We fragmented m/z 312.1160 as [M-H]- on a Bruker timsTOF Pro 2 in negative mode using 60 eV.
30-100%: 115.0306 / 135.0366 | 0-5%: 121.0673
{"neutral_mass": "313.1227", "candidate_formulas": "C14H17F2N3O3 (-1.7 ppm), C17H16FN3O2 (+2.0 ppm), C15H21FNO3P (-3.3 ppm), C9H20FN5O4S (+4.1 ppm), C9H21ClFN7S (-6.0 ppm); 35 CHNOPSFCl formulas within 10 ppm", "formula": "C17H16FN3O2", "fragments": "135.0366 C7H4FN2-; 115.0306 C7H3N2-", "name": "N-[(5-fluoro-1H-1,3-benzodiazol-2-yl)methyl]-3-(methoxymethyl)benzamide", "smiles": "COCc1cccc(C(=O)NCc2nc3cc(F)ccc3[nH]2)c1"}
